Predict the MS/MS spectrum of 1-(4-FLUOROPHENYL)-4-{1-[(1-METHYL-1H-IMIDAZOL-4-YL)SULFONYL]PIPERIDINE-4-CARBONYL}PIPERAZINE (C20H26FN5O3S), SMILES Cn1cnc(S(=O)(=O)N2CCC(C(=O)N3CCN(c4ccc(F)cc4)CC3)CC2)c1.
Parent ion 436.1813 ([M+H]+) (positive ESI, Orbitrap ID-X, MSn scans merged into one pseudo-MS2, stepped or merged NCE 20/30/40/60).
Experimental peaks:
S >30%	163.0171 174.0333 228.0802 256.0751 436.1807
M 5-30%	42.0338 67.0541 82.0650 110.0600 113.0167 131.0273 181.1136
